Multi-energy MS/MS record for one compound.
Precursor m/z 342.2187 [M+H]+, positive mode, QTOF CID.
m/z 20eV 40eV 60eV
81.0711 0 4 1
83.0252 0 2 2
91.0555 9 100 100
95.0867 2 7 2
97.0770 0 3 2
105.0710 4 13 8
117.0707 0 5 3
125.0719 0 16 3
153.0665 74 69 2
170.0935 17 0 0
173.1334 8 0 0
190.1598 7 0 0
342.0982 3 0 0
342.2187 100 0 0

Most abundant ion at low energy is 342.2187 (C20H28N3O2+); at high energy it is 91.0555 (C7H7+).
{"formula": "C20H27N3O2", "smiles": "Cc1noc(CCCC(=O)NC2CCCCC2Cc2ccccc2)n1", "name": "N-(2-benzylcyclohexyl)-4-(3-methyl-1,2,4-oxadiazol-5-yl)butanamide"}
